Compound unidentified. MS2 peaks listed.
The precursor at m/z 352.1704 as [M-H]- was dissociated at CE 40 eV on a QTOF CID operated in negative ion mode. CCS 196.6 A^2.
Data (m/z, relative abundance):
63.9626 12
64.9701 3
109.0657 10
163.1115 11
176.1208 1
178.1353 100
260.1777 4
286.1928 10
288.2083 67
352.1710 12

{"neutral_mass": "353.1773", "precursor_ion": "C17H26N3O3S-", "fragments": "288.2083 C17H26N3O-; 286.1928 C17H24N3O-; 260.1777 C15H22N3O-; 178.1353 C10H16N3-; 109.0657 C7H9O-; 63.9626 O2S-", "neutral_losses": "O2S (sulfur dioxide) to 288.2083", "formula": "C17H27N3O3S", "rdbe": "6", "groups": "amide, pyrazole", "smiles": "Cn1nc(C2CCCCC2)cc1NC(=O)CC1CCCS(=O)(=O)C1"}
